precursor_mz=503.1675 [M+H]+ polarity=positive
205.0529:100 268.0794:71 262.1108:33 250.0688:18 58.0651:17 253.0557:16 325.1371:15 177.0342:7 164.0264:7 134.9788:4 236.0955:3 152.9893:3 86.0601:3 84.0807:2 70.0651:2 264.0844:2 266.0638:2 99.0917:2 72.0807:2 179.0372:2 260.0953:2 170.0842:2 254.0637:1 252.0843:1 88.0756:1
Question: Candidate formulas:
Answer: C28H27ClN4OS (+1.6 ppm), C30H27FO4S (-2.4 ppm), C19H23F4N8O2P (-3.1 ppm), C13H30F3N6O7PS (+3.2 ppm), C18H24F6N6O2S (+3.3 ppm); 221 CHNOPSFCl formulas within 5 ppm
Question: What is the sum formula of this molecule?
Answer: C28H27ClN4OS
Question: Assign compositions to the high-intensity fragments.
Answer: 268.0794 C16H14NOS+; 262.1108 C14H17ClN3+; 250.0688 C16H12NS+; 205.0529 C11H10ClN2+; 58.0651 C3H8N+
Question: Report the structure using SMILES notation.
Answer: Cc1ccc(NCCN(C)CCNc2ccnc3cc(Cl)ccc23)c2c(=O)c3ccccc3sc12
Question: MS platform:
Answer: Orbitrap ID-X
Question: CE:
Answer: NCE 45
